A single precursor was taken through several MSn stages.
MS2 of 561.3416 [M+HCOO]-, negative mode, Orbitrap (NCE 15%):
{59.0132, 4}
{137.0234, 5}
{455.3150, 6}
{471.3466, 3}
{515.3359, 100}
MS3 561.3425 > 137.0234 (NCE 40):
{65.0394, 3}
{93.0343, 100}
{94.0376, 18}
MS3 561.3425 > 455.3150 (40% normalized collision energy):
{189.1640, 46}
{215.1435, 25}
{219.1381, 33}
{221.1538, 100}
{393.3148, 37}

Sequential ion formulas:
C32H49O8- -(C25H44O5)-> C7H5O3-
C32H49O8- -(C3H6O4)-> C29H43O4-
formula: C31H48O6
np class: Terpenoids > Triterpenoids
name: fusidic acid
smiles: CC(=O)OC1CC2(C)C(CC(O)C3C4(C)CCC(O)C(C)C4CCC32C)C1=C(CCC=C(C)C)C(=O)O
